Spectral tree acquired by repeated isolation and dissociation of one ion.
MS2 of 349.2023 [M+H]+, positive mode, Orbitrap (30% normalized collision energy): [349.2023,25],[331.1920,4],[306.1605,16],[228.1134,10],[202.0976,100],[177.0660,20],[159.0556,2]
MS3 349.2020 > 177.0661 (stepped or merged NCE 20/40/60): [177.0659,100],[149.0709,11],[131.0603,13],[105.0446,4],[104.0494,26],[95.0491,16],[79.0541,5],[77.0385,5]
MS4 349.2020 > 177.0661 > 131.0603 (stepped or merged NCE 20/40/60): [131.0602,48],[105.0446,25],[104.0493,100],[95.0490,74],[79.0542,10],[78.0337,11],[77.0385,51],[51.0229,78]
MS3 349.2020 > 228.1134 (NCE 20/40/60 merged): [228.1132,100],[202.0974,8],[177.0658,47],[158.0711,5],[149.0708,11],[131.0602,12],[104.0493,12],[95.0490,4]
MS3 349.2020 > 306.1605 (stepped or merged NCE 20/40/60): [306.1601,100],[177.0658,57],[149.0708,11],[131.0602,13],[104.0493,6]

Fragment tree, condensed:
C21H25N4O+ -(C8H11N)-> C13H14N3O+
C21H25N4O+ -(C2H5N)-> C19H20N3O+
1. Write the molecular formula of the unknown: C21H24N4O
2. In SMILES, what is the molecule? Cc1ccn2cc(C(=O)N3CCN(c4cccc(C)c4C)CC3)nc2c1
